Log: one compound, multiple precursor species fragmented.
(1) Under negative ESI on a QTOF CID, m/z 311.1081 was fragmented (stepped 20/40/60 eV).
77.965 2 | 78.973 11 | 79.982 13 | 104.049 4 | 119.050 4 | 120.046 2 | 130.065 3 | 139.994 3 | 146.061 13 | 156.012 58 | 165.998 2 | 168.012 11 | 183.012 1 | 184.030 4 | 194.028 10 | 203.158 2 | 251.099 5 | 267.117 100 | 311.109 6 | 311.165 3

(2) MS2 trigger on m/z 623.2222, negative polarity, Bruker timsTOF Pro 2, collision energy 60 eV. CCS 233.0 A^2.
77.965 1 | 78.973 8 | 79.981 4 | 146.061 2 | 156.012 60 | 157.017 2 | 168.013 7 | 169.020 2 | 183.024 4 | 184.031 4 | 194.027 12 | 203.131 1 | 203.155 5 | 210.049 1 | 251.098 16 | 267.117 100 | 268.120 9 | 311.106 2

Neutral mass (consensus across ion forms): 312.1154 from 311.1081 as [M-H]-; 312.1147 from 623.2222 as [2M-H]-
Formula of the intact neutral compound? C14H20N2O4S
Annotate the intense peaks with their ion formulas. from the [M-H]- precursor, 267.117 C13H19N2O2S-; 168.012 C7H6NO2S-; 146.061 C9H8NO-; 79.982 H2NO2S-; 78.973 HNO2S-
What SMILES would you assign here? S(N)(=O)(=O)c1ccc(N2CCCCCCC2)c(C(=O)O)c1
